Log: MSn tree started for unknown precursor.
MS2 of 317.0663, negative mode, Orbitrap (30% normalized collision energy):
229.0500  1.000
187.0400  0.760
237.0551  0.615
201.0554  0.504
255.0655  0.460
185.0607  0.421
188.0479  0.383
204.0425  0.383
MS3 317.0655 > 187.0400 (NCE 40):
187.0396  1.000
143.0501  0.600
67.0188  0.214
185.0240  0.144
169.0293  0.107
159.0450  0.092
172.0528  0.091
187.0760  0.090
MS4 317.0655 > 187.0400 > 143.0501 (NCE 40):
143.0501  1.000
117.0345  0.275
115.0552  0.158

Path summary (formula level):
C16H13O7- -(C5H6O4)-> C11H7O3- -(CO2)-> C10H7O-
Which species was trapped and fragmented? [M-H]-. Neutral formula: C16H14O7. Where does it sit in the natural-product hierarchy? Polyketides > Naphthalenes > Naphthoquinones. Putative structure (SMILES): CC1OC(CC(=O)O)CC23OC12C(=O)c1c(O)cccc1C3=O. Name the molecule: Nanaomycin E. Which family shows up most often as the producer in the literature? Streptomycetaceae.
